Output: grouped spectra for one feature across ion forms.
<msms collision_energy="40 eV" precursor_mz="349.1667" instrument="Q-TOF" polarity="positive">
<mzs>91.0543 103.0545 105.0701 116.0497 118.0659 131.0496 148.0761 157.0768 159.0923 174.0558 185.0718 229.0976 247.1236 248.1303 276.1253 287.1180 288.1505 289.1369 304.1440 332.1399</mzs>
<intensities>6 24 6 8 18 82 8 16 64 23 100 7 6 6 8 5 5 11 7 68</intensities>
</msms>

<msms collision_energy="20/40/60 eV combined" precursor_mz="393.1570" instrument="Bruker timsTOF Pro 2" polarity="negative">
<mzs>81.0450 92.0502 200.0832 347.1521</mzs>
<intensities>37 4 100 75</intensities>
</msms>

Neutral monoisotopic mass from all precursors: 348.1594 from 349.1667 as [M+H]+; 348.1588 from 393.1570 as [M+HCOO]-.
Best-fit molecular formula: C20H20N4O2. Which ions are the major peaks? from the [M+HCOO]- precursor, 347.1521 C20H19N4O2-, 200.0832 C11H10N3O-, 92.0502 C6H6N-, 81.0450 C4H5N2-. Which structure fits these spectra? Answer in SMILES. Cc1ncc(C(=O)NCCc2cccc(C(N)=O)c2)n1-c1ccccc1.
